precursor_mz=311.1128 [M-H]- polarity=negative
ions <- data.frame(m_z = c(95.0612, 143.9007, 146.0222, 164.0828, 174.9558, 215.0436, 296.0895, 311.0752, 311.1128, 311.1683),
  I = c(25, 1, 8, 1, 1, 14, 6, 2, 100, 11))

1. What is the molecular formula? C14H15F3N4O
2. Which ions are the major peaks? 296.0895 C13H11F3N4O-; 215.0436 C9H6F3N2O-; 146.0222 C6H3F3N-; 95.0612 C5H7N2-
3. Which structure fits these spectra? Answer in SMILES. Cc1c(C(=O)NC(C)c2ccc(C(F)(F)F)nc2)cnn1C
4. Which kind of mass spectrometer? Orbitrap ID-X
5. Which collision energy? NCE 20%
